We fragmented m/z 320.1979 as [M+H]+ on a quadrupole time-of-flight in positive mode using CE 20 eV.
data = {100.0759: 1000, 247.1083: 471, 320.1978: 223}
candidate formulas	C15H30NO4P (-1.9 ppm), C17H25N3O3 (+3.2 ppm), C14H26F5NO (-8.9 ppm); 17 CHNOPSFCl formulas within 10 ppm
formula	C17H25N3O3
fragments	247.1083 C13H15N2O3+, 100.0759 C5H10NO+
diagnostic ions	100.0759 = methylene-morpholinium
groups	amide, tertiary amine, benzene ring, morpholine
smiles	CC(C)CNC(=O)c1ccccc1NC(=O)CN1CCOCC1
